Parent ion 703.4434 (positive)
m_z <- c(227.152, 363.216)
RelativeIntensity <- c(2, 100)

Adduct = [2M+Na]+
Formula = C20H28N4O
Smiles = Cc1cc(C)n(CC(=O)N2CCCN(Cc3ccccc3C)CC2)n1
Instrument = Bruker timsTOF Pro 2
Collision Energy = stepped 20/40/60 eV
Ccs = 259.7
